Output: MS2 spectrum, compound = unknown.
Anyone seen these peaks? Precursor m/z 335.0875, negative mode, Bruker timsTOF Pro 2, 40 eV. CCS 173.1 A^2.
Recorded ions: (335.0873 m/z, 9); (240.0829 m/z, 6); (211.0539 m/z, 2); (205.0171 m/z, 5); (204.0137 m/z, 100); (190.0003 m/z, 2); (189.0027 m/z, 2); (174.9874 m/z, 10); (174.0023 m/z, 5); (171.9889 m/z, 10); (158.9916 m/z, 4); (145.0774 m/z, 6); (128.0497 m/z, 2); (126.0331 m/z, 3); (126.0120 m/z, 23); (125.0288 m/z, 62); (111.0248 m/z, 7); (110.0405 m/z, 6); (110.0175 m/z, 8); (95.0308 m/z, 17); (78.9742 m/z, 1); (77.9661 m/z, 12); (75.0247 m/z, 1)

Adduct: [M-H]-
Formula: C16H17FN2O3S
Smiles: c1(OC)c(F)cccc1S(=O)(=O)NC1Cc2ccccc2C1N
